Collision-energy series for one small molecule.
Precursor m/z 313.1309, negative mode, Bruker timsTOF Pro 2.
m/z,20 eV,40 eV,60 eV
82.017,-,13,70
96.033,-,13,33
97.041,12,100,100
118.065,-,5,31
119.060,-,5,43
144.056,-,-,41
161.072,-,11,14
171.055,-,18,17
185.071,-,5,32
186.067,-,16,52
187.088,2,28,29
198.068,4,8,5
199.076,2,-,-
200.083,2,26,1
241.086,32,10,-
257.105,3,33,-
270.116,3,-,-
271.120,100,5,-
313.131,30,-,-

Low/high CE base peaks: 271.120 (C14H15N4O2-) / 97.041 (C4H5N2O-).
Adduct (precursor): [M-H]-. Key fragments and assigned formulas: 271.120 C14H15N4O2-, 257.105 C13H13N4O2-, 200.083 C11H10N3O-, 187.088 C11H11N2O-, 186.067 C10H8N3O-, 185.071 C11H9N2O-, 171.055 C10H7N2O-, 161.072 C9H9N2O-. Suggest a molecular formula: C16H18N4O3. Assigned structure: Cc1cc(NC(=O)C(C)Nc2ccc3c(c2)NC(=O)CC3)no1. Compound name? N-(5-methyl-1,2-oxazol-3-yl)-2-[(2-oxo-1,2,3,4-tetrahydroquinolin-7-yl)amino]propanamide.
